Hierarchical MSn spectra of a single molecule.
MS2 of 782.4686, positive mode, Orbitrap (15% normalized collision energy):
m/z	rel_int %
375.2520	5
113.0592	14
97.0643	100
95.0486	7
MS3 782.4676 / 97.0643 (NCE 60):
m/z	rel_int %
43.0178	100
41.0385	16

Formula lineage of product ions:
C41H68NO13+, minus C35H59NO12 gives C6H9O+
- Which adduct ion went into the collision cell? [M+NH4]+
- Anyone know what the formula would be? C41H64O13
- What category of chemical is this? Steroids and steroid derivatives / Steroid lactones
- Connectivity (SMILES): CC1OC(OC2C(O)CC(OC3C(O)CC(OC4CCC5(C)C(CCC6C5CCC5(C)C(C7=CC(=O)OC7)CCC65O)C4)OC3C)OC2C)CC(O)C1O
- Give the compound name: digitoxin
- What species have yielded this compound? Digitalis lanata, Digitalis purpurea and others
